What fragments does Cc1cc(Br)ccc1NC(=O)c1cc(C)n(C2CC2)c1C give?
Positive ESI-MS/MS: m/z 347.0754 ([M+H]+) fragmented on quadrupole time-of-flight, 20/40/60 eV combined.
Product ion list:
# m/z	relative abundance
67.055	7
77.040	13
94.068	7
106.067	7
121.054	7
122.062	7
136.113	100
162.093	58
347.072	27
